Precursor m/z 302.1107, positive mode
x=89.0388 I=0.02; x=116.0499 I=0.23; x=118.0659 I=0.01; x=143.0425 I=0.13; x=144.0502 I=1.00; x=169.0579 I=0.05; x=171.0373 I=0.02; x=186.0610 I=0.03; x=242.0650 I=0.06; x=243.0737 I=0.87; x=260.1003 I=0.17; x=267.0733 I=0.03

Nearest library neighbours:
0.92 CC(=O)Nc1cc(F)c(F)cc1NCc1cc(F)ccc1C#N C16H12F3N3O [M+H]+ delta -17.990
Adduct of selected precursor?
[M+H]+
Predicted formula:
C16H13F2N3O
Q: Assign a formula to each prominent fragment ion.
260.1003 C14H12F2N3+; 243.0737 C14H9F2N2+; 144.0502 C6H6F2N2+; 143.0425 C6H5F2N2+; 116.0499 C8H6N+
Which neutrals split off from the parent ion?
C2H2O (ketene) to 260.1003
Elucidated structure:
CC(=O)Nc1cc(F)c(F)cc1NCc1ccccc1C#N
Instrument:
Bruker timsTOF Pro 2
Collision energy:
40 eV
CCS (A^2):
161.8
